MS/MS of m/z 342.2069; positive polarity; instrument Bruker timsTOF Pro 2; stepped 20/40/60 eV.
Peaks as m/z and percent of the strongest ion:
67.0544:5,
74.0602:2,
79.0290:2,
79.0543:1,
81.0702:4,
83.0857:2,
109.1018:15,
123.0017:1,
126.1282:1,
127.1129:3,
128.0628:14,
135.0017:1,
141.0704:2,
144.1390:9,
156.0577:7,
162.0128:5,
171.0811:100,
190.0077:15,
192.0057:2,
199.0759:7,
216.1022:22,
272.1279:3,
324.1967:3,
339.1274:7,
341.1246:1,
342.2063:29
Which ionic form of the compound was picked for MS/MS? [M+H]+. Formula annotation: C21H27NO3. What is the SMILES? COc1ccc2cccc(CC(=O)NC3CCOC(C(C)C)C3)c2c1.
